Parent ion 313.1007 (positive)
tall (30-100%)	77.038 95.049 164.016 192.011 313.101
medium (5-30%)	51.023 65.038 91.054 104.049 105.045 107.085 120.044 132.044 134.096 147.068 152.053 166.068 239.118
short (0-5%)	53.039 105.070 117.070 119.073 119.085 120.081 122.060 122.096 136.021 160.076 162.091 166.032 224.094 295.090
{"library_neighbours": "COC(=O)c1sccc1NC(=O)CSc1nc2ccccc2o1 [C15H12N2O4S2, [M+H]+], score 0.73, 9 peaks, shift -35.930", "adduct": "[M+H]+", "neutral_mass": "312.0932", "formula": "C17H16N2O2S", "precursor_ion": "C17H17N2O2S+", "diagnostic_ions": "77.038 = phenyl", "groups": "amide, thioether, benzene ring", "smiles": "Cc1cc(C)cc(NC(=O)CSc2nc3ccccc3o2)c1", "name": "2-(1,3-benzoxazol-2-ylsulfanyl)-N-(3,5-dimethylphenyl)acetamide", "instrument": "Orbitrap ID-X, MSn scans merged into one pseudo-MS2", "collision_energy": "NCE 20/40/45/60 merged"}
